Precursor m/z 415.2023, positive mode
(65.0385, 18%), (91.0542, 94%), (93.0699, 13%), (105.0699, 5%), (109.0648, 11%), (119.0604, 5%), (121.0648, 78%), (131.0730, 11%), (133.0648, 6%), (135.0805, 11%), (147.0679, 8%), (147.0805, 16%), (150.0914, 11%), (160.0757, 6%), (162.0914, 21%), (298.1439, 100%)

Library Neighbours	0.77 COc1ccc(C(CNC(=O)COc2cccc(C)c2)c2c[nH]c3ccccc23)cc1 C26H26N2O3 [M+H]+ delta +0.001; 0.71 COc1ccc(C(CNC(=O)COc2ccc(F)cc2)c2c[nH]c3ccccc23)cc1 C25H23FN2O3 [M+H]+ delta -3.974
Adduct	[M+H]+
Candidate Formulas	C19H32ClN4O2P (-0.3 ppm), C26H26N2O3 (+1.6 ppm), C24H31O4P (-2.3 ppm); 59 CHNOPSFCl formulas within 5 ppm
Formula	C26H26N2O3
Smiles	COc1ccc(C(CNC(=O)COc2ccccc2C)c2c[nH]c3ccccc23)cc1
Instrument	Orbitrap ID-X, MSn scans merged into one pseudo-MS2
Collision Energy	NCE 15/20/40/60 merged
